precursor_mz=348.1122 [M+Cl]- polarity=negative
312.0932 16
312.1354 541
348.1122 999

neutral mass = 313.1426
formula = C17H19N3O3
rdbe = 10
smiles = c1cc(C(=O)NCCCNC(=O)c2cccc(OC)c2)ccn1
name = N-{3-[(3-methoxybenzoyl)amino]propyl}isonicotinamide
instrument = Orbitrap ID-X
collision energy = NCE 15
